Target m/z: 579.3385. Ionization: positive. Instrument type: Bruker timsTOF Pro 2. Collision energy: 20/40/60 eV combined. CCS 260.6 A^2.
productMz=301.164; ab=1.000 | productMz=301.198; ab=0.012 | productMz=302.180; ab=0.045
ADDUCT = [2M+Na]+
NEUTRAL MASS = 278.1743
FORMULA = C14H22N4O2
RDBE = 6
